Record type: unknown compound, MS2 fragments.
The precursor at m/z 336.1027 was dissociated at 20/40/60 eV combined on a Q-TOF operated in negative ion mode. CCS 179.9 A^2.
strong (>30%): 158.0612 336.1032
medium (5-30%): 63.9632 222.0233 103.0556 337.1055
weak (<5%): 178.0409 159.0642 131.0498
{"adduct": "[M-H]-", "neutral_mass": "337.1096", "formula": "C15H19N3O4S", "name": "N,N-dimethyl-2-[(3-phenyl-1,2-oxazol-5-yl)methanesulfonamido]propanamide", "smiles": "CC(NS(=O)(=O)Cc1cc(-c2ccccc2)no1)C(=O)N(C)C"}
